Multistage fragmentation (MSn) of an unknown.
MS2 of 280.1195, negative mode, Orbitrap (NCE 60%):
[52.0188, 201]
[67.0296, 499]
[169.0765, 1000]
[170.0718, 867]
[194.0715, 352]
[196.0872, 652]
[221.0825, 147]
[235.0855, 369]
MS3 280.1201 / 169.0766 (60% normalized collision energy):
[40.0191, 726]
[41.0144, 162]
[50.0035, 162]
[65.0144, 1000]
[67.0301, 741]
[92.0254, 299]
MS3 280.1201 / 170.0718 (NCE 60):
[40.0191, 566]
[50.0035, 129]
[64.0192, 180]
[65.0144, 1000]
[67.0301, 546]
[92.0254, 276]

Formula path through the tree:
C15H14N5O-, minus C5H6N2O gives C10H8N3-
{"adduct": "[M-H]-", "formula": "C15H15N5O", "smiles": "c1nn(CCO)cc1Nc1ccnc(-c2ccccc2)n1"}
